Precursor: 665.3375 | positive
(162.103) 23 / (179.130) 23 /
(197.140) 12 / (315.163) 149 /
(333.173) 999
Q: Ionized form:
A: [2M+H]+
Q: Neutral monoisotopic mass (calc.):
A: 332.1649
Q: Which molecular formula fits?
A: C17H21FN4O2
Q: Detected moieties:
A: amide, alcohol, benzene ring, aryl fluoride
Q: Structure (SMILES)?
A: Cn1cnnc1C1CC(O)C(CNC(=O)Cc2ccc(F)cc2)C1
Q: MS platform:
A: Bruker timsTOF Pro 2
Q: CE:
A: 40 eV
Q: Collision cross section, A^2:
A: 241.9
